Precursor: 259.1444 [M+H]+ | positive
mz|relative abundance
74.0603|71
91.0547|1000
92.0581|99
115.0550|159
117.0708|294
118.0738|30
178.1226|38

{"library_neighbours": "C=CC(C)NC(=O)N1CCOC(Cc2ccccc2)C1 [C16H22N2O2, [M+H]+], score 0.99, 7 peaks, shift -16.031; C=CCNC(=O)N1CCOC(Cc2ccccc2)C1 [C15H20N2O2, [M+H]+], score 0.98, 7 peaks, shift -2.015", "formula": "C15H18N2O2", "precursor_ion": "C15H19N2O2+", "diagnostic_ions": "91.0547 = benzyl/tropylium", "groups": "urea, benzene ring, morpholine, alkyne", "smiles": "C#CCNC(=O)N1CCOC(Cc2ccccc2)C1", "instrument": "Bruker timsTOF Pro 2", "collision_energy": "40 eV", "ccs": "156.4"}
